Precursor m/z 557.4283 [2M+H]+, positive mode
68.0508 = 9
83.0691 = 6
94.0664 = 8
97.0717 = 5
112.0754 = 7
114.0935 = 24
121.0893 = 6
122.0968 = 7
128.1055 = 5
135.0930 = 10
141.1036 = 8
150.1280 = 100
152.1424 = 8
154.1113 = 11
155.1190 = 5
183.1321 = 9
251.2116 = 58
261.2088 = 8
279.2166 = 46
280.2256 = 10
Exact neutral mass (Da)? 278.2107
Composition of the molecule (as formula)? C15H26N4O
Key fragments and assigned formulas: 261.2088 C15H25N4+; 135.0930 C8H11N2+; 114.0935 C6H12NO+; 112.0754 C6H10NO+; 94.0664 C6H8N+; 68.0508 C4H6N+
Predicted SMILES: CC1(C)CCC(n2cc(CN3CCC(O)CC3)nn2)C1
MS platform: Bruker timsTOF Pro 2
CE: 60 eV
CCS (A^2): 246.1
